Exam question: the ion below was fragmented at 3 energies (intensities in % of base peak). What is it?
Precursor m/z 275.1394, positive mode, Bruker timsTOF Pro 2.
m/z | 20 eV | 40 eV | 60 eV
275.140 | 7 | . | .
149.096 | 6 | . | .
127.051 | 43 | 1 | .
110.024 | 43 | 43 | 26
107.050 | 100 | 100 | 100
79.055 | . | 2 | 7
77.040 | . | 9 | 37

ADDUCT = [M+H]+
FORMULA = C15H18N2O3
SMILES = C(=O)(NC(C)CCc1ccc(O)cc1)c1ncoc1C
